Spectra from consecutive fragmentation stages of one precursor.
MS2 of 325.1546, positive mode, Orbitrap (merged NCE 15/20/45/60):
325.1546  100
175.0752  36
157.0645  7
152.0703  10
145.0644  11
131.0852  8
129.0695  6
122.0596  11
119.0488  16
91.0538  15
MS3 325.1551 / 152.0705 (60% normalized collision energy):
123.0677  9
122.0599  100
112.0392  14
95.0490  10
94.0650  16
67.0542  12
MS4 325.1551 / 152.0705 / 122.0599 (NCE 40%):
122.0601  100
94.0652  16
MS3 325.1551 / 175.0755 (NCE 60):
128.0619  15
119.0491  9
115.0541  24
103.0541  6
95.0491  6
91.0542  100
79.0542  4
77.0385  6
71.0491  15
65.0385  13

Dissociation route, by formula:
C19H21N2O3+, minus C8H10N2O gives C11H11O2+
{"adduct": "[M+H]+", "formula": "C19H20N2O3", "smiles": "O=C(Nc1cnc2c(c1)COCC2)c1cccc(C2CCOC2)c1"}
